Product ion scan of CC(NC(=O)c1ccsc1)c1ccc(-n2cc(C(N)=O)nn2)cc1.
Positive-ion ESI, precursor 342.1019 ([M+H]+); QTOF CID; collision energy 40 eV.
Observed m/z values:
110.9907|27.1 [C5H3OS+]
115.0550|33.9
117.0707|13.8
118.0673|6.7
120.0816|19.9 [C8H10N+]
127.0549|5.2
142.0659|36.2
144.0814|75.1
159.0922|4.8
169.0768|4.7
170.0605|100.0
187.0873|14.9
CCS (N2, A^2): 193.3
